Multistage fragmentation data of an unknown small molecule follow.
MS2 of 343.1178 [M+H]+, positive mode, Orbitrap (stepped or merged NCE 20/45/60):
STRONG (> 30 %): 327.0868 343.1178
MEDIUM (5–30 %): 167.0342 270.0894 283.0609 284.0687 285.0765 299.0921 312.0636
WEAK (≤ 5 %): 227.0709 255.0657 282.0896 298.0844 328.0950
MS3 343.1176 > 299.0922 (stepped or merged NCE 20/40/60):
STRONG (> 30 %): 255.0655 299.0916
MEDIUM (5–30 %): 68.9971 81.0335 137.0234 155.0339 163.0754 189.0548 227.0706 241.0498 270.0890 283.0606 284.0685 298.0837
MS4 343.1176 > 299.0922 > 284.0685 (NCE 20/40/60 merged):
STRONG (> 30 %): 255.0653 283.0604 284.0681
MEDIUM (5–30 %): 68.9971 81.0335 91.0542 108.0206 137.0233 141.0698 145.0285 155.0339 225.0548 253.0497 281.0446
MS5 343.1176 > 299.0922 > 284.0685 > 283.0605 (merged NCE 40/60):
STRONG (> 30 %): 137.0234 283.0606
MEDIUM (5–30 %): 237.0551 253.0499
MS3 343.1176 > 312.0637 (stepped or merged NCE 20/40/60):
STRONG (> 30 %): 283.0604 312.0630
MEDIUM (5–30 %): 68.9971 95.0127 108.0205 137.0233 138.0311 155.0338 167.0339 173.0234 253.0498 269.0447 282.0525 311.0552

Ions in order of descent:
C19H19O6+ -(C2H4O)-> C17H15O5+ -(CH3)-> C16H12O5+ -(H)-> C16H11O5+
C19H19O6+ -(C2H7)-> C17H12O6+
Write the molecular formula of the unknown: C19H18O6
NP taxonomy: Shikimates and Phenylpropanoids > Flavonoids
Name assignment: 5,7,3',4'-Tetramethoxyflavone
Annotation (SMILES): c1(-c2cc(=O)c3c(OC)cc(OC)cc3o2)ccc(OC)c(OC)c1
Producer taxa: Kaempferia parviflora, Boesenbergia rotunda, Piper porphyrophyllum, Piper cubeba
